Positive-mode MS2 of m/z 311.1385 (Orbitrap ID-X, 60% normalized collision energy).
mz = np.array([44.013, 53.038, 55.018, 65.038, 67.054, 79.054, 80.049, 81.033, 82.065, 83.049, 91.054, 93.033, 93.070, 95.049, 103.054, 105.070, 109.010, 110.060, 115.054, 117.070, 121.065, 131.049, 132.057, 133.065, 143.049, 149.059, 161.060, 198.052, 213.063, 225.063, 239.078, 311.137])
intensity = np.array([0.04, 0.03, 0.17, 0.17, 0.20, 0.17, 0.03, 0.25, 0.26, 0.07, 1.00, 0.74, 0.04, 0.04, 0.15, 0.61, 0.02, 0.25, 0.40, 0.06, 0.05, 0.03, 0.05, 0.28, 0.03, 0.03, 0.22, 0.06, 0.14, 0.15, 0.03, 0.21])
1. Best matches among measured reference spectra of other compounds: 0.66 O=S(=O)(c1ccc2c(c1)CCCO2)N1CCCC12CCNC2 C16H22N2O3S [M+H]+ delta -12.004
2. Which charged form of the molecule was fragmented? [M+H]+
3. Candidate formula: C18H18N2O3
4. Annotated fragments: 133.065 C9H9O+, 115.054 C9H7+, 110.060 C6H8NO+, 105.070 C8H9+, 93.033 C6H5O+, 91.054 C7H7+, 82.065 C5H8N+, 81.033 C5H5O+
5. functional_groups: urea; benzene ring; furan
6. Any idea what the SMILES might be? O=C(NCc1ccccc1)NCC(c1ccco1)c1ccco1
